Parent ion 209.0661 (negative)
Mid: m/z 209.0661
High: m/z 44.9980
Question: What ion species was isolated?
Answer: [M+HCOO]-
Question: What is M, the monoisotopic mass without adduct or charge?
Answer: 164.0685
Question: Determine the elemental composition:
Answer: C6H12O5
Question: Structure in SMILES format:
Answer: OC1C(O)CC(O)C(O)C1O
Question: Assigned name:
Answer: Desoxy-inosit
Question: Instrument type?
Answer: Orbitrap ID-X
Question: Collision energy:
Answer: 15% (normalized)
